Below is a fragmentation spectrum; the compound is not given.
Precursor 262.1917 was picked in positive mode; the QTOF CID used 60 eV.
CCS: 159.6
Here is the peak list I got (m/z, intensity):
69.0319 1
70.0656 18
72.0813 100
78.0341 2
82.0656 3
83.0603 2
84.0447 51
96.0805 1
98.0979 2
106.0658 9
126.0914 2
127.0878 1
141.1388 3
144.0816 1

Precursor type [M+H]+; M(neutral) = 262.1917 - 1.0073 = 261.1844 Da.
10 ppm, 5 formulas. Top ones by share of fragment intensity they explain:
C15H23N3O +1.2 ppm, 100%
C12H24FN3O2 -3.2 ppm, 99%
C8H20FN9 +7.1 ppm, 94%
Tied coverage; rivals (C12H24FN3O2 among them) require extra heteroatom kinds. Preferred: C15H23N3O, +1.2 ppm, RDBE 6.
Given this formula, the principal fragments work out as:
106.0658 C7H8N+, loss of C8H16N2O
84.0447 C4H6NO+, loss of C11H18N2
72.0813 C4H10N+, loss of C11H14N2O
70.0656 C4H8N+, loss of C11H16N2O; pyrrolinium (proline/pyrrolidine immonium)
What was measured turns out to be CC(C)N1CCC(N(C)CCc2ccccn2)C1=O, i.e. C15H23N3O.
